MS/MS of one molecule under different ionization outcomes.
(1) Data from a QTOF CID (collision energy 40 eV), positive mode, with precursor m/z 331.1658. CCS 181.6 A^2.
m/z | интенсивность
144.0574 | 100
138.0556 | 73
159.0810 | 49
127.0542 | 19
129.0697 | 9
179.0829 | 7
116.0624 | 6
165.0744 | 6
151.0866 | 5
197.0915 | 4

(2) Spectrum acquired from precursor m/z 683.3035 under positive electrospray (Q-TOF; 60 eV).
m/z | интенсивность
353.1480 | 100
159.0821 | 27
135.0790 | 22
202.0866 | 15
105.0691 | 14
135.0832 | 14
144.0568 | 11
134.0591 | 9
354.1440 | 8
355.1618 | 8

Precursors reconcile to 330.1585 from 331.1658 as [M+H]+; 330.1571 from 683.3035 as [2M+Na]+.
FORMULA	C18H22N2O4
FRAGMENTS	from the [2M+Na]+ precursor, 353.1480 C18H22N2NaO4+, 202.0866 C12H12NO2+, 159.0821 C11H11O+, 134.0591 C8H8NO+, 105.0691 C8H9+
SMILES	COc1cccc(C2CC(O)CN2C(=O)c2cc(C(C)C)on2)c1
